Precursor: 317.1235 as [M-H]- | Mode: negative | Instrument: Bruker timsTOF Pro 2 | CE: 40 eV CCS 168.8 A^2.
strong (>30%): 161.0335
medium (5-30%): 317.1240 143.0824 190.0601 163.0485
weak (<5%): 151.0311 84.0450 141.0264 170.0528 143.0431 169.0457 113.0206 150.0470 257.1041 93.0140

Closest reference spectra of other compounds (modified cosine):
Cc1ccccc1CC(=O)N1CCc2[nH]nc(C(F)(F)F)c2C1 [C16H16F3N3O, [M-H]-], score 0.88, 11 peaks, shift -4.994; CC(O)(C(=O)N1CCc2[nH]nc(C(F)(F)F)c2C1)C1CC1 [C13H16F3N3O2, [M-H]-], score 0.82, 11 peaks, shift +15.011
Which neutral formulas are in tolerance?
C13H17F3N4O2 (+1.3 ppm), C9H19N8O3P (-3.1 ppm), C15H18N4O4 (-6.4 ppm); 47 CHNOPSFCl formulas within 10 ppm
Composition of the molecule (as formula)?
C13H17F3N4O2
MS2 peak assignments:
190.0601 C7H7F3N3-, 161.0335 C6H4F3N2-, 143.0824 C6H11N2O2-
Name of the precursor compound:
1-[(2R,5S)-5-[3-(trifluoromethyl)-1H,4H,5H,6H,7H-pyrazolo[4,3-c]pyridine-5-carbonyl]oxolan-2-yl]methanamine
Structure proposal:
NCC1CCC(C(=O)N2CCc3[nH]nc(C(F)(F)F)c3C2)O1
